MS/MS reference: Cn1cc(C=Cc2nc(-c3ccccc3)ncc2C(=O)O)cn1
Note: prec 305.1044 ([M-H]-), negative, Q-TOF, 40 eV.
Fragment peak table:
105.0460 <8>; 205.0772 <6>; 207.0929 <6>; 218.0729 <52>; 232.0882 <20>; 233.0963 <6>; 234.1036 <35>; 245.0838 <100>
